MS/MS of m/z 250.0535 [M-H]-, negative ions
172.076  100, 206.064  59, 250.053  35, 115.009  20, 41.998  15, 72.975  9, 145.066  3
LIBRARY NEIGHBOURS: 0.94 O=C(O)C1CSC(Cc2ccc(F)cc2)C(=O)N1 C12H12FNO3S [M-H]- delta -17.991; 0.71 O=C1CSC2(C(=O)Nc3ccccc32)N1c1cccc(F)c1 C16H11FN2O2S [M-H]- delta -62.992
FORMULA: C12H13NO3S
NEUTRAL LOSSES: CO2 (carbon dioxide) to 206.064
DIAGNOSTIC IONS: 41.998 = cyanate
RDBE: 7
GROUPS: carboxylic acid, lactam, thioether, benzene ring
SMILES: O=C(O)C1CSC(Cc2ccccc2)C(=O)N1
INSTRUMENT: Orbitrap ID-X
COLLISION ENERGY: NCE 15/20/30/60 merged
